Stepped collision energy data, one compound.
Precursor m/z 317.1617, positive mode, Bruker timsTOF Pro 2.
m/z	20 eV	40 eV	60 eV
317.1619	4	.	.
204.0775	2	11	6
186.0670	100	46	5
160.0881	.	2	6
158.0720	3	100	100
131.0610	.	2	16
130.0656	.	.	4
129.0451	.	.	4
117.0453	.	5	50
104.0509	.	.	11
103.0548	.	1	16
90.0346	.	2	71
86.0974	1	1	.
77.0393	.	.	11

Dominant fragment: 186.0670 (C10H8N3O+) at low energy, 158.0720 (C9H8N3+) at high energy.
1. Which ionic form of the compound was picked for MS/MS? [M+H]+
2. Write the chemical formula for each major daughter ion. 204.0775 C10H10N3O2+, 186.0670 C10H8N3O+, 158.0720 C9H8N3+, 103.0548 C8H7+, 77.0393 C6H5+
3. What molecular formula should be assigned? C16H20N4O3
4. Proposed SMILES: c1ccc(-c2n[nH]c(C)n2)cc1C(=O)OC(C)C(=O)NC(C)C
